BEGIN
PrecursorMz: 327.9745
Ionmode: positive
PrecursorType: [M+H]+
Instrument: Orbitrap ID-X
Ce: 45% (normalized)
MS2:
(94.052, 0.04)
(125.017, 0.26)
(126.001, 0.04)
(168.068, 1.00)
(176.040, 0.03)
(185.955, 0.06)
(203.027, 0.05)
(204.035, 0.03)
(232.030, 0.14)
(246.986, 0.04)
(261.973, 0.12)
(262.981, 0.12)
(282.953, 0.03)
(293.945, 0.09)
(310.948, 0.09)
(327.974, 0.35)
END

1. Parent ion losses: H3N (ammonia) to 310.948
2. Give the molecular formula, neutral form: C11H10BrN3O2S
3. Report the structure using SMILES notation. NS(=O)(=O)c1cnccc1Nc1cccc(Br)c1
